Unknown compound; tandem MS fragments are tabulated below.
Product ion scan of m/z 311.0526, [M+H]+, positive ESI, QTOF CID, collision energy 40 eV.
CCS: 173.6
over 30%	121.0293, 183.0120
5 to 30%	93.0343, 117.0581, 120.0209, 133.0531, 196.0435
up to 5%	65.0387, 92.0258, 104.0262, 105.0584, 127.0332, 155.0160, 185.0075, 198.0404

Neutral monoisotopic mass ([M+H]+): 311.0526 - 1.0073 = 310.0453 Da
Mass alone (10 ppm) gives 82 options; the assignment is C13H14N2O3S2, error +2.4 ppm, RDBE 8.
Reading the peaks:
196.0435 C9H10NO2S+, loss of C4H5NOS
183.0120 C8H7O3S+, loss of C5H8N2S
155.0160 C7H7O2S+, loss of C6H8N2OS
133.0531 C8H7NO+, loss of C5H8NO2S2
117.0581 C8H7N+, loss of C5H8NO3S2
Structural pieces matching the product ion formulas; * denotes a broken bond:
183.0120 *C(=O)c1ccc(S(C)(=O)=O)cc1
155.0160 *c1ccc(S(C)(=O)=O)cc1
133.0531 *c1ccc(C(=O)N(*)C)cc1
In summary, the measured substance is Cc1csc(N(C)C(=O)c2ccc(S(C)(=O)=O)cc2)n1, of composition C13H14N2O3S2.
